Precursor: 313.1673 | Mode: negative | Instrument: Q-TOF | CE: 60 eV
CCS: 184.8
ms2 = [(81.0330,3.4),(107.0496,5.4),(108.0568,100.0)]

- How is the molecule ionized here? [M-H]-
- Based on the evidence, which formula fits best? C17H22N4O2
- SMILES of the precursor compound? n1(CCNC(=O)c2cc(C(C)C)ccc2O)cnnc1C1CC1
